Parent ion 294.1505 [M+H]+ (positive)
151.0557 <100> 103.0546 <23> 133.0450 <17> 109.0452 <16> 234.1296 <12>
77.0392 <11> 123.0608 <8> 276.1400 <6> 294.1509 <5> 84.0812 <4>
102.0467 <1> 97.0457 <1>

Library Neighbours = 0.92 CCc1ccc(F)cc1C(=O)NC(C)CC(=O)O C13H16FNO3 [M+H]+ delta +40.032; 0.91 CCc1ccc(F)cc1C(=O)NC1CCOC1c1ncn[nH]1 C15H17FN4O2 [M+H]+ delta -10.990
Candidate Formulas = C16H20FNO3 (+1.7 ppm), C13H21F2NO4 (-2.2 ppm), C16H23NO2S (-5.9 ppm), C9H23N7S2 (-8.2 ppm); 18 CHNOPSFCl formulas within 10 ppm
Formula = C16H20FNO3
Fragments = 234.1296 C14H17FNO+; 151.0557 C9H8FO+; 133.0450 C9H6F+; 109.0452 C7H6F+; 103.0546 C8H7+
Rdbe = 7
Smiles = CCc1ccc(F)cc1C(=O)N1CCCCC1CC(=O)O
Instrument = Bruker timsTOF Pro 2
Collision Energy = stepped 20/40/60 eV
Ccs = 164.1
